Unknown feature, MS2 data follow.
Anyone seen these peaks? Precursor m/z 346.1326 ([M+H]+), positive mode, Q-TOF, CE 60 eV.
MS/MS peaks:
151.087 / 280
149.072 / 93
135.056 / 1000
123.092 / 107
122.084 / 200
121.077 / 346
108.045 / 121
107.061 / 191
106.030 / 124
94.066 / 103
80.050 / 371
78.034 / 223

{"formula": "C18H20ClN3O2", "smiles": "n1cc(C(=O)N2CCOC(c3ccc(Cl)cc3)C2)ccc1N(C)C"}
